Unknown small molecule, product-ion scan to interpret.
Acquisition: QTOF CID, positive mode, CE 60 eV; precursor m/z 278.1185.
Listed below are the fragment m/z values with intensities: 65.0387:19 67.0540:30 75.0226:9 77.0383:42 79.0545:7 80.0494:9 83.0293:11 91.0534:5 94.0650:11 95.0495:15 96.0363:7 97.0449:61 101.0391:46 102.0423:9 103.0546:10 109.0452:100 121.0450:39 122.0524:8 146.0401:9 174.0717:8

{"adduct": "[M+H]+", "diagnostic_ions": "109.0452 = fluorobenzyl, 77.0383 = phenyl", "formula": "C15H16FNO3", "smiles": "O=C(O)C(CNC(=O)C1CC12CC2)c1ccc(F)cc1"}
